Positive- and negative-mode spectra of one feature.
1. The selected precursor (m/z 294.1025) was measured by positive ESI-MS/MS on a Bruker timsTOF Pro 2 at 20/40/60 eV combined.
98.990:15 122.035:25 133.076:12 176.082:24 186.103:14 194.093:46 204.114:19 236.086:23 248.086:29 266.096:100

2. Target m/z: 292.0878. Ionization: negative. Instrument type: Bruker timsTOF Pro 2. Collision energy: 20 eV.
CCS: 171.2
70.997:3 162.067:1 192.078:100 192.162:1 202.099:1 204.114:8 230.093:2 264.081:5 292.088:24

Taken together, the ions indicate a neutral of 293.0952 from 294.1025 as [M+H]+, 293.0951 from 292.0878 as [M-H]-.
{"formula": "C12H15N5O2S", "fragments": "from the [M-H]- precursor, 192.078 C9H10N3O2-", "name": "4-methyl-N-[5-(oxan-4-yl)-1H-pyrazol-3-yl]-1,2,3-thiadiazole-5-carboxamide", "smiles": "Cc1nnsc1C(=O)Nc1cc(C2CCOCC2)[nH]n1"}
